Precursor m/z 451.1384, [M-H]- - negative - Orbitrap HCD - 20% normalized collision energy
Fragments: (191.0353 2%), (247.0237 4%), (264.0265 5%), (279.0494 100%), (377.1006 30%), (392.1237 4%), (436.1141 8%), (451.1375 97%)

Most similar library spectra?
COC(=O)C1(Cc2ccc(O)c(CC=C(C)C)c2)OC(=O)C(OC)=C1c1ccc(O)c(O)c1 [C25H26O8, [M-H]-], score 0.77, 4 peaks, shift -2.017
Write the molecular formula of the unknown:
C25H24O8
Fragment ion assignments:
436.1141 C24H20O8-; 377.1006 C22H17O6-; 279.0494 C13H11O7-; 264.0265 C12H8O7-; 247.0237 C12H7O6-
What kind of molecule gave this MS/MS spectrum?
1-benzopyrans
SMILES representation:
COC(=O)C1(Cc2ccc3c(c2)C=CC(C)(C)O3)OC(=O)C(OC)=C1c1ccc(O)c(O)c1
